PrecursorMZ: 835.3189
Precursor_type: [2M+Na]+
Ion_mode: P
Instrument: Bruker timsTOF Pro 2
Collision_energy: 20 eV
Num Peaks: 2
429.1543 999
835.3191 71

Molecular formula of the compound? C22H22N4O4.
